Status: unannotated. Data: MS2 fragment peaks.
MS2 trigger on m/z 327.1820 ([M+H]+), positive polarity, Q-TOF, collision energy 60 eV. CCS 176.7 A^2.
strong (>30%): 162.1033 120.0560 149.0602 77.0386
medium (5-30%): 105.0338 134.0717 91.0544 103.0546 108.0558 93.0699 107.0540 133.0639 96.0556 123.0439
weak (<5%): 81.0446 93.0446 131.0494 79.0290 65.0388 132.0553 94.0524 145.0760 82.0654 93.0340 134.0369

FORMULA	C18H22N4O2
NAME	[(2,3-dihydro-1,4-benzodioxin-5-yl)methyl]({[1-(pyridazin-3-yl)pyrrolidin-2-yl]methyl})amine
SMILES	c1cnnc(N2CCCC2CNCc2cccc3c2OCCO3)c1
